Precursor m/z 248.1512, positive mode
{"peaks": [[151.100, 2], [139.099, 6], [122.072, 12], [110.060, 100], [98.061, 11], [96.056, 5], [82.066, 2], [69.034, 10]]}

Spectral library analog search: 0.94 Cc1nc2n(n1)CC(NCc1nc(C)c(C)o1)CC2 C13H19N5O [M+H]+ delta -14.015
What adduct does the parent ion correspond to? [M+H]+
Which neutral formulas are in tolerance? C9H18FN5O2 (-2.1 ppm), C12H17N5O (+2.5 ppm), C10H22N3O2P (-4.2 ppm), C12H25NS2 (+4.4 ppm), C7H17F4N5 (+7.7 ppm); 7 CHNOPSFCl formulas within 10 ppm
Formula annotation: C12H17N5O
Write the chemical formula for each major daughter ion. 122.072 C6H8N3+; 110.060 C6H8NO+; 98.061 C5H8NO+
Elucidated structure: n12ncnc1CCC(NCc1nc(C)c(C)o1)C2
Instrument: Bruker timsTOF Pro 2
Which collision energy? 40 eV
Collision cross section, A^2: 158.2
